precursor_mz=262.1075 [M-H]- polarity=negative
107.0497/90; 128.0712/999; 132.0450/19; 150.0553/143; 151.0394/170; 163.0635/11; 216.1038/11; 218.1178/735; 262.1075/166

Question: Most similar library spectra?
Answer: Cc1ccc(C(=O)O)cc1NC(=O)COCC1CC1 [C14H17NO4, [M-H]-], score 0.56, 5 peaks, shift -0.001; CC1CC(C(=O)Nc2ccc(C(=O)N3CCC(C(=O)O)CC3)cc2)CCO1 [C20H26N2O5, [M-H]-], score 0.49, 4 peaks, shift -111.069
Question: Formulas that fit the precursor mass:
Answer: C8H18N5O3P (+0.2 ppm), C9H17F4NO3 (+1.2 ppm), C14H17NO4 (-3.7 ppm); 8 CHNOPSFCl formulas within 5 ppm
Question: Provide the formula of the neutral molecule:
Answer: C14H17NO4
Question: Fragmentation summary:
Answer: 218.1178 C13H16NO2-, 150.0553 C8H8NO2-, 128.0712 C6H10NO2-, 107.0497 C7H7O-
Question: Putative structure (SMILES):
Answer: Cc1ccc(O)c(C(=O)N2CCC(C(=O)O)CC2)c1
Question: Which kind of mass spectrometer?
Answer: Orbitrap ID-X
Question: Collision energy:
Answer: NCE 30
